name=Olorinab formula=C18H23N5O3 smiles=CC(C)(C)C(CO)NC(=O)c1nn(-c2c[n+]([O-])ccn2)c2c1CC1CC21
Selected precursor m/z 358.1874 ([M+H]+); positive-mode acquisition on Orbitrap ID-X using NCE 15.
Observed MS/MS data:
m/z: 100.1119 | I: 35; m/z: 258.0989 | I: 13; m/z: 259.0828 | I: 11; m/z: 270.0991 | I: 2; m/z: 340.1772 | I: 8; m/z: 358.1874 | I: 100
